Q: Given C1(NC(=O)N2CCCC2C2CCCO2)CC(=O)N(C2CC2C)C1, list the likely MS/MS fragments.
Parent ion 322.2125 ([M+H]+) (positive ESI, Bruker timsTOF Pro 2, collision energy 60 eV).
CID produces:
68.0497/39.8 [C4H6N+]
70.0653/66.0 [C4H8N+]
79.0542/33.9 [C6H7+]
82.0653/48.7 [C5H8N+]
83.0728/39.8 [C5H9N+]
84.0445/55.5 [C4H6NO+]
94.0657/27.5 [C6H8N+]
95.0857/21.7 [C7H11+]
96.0449/54.1 [C5H6NO+]
96.0810/100.0 [C6H10N+]
109.0888/23.2 [C7H11N+]
110.0967/79.8 [C7H12N+]
124.1121/90.4 [C8H14N+]
138.0913/24.1 [C8H12NO+]
140.1074/34.6 [C8H14NO+]
142.1231/55.8 [C8H16NO+]
